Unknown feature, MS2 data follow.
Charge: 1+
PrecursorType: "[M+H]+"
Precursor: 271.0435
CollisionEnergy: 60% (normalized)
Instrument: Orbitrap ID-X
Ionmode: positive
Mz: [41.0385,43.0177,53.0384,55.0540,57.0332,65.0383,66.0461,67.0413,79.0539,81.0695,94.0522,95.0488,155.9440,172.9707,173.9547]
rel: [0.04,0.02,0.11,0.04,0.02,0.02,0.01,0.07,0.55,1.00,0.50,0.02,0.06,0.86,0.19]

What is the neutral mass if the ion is [M+H]+? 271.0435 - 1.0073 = 270.0362 Da.
The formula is C11H15BrN2O (-2.0 ppm, RDBE 5).
Given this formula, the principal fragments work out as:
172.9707 C5H6BrN2+, loss of C6H10O
155.9440 C5H3BrN+, loss of C6H13NO
94.0522 C5H6N2+, loss of C6H10BrO
81.0695 C6H9+, loss of C5H7BrN2O
79.0539 C6H7+, loss of C5H9BrN2O
67.0413 C4H5N+, loss of C7H11BrNO
53.0384 C4H5+, loss of C7H11BrN2O
The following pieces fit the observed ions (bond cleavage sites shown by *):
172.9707 *Nc1ccc(Br)cn1
155.9440 *c1ccc(Br)cn1
94.0522 *Nc1ccc(*)cn1
81.0695 *C1CCC(*)CC1
The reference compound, C1(O)CCC(Nc2ccc(Br)cn2)CC1, has the formula C11H15BrN2O.
